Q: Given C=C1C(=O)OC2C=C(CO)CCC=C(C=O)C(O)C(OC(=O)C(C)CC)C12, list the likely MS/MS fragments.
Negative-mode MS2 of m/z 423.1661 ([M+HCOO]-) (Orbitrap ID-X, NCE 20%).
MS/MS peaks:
small (≤ 5 %) | 95.050,107.050,155.087,157.066,173.097,203.107,213.091,227.070,257.081,377.159,423.164
medium (5–30 %) | 101.061,151.040,183.081,185.097,231.102,245.081
large (> 30 %) | 44.998,201.092,275.091
